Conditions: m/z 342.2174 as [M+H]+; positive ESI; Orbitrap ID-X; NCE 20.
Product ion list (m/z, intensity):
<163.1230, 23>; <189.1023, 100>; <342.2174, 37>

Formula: C20H27N3O2
Smiles: C1CC2(C1)C(NC(=O)Nc1ccccc1N1CCCC1)C1CCOC12
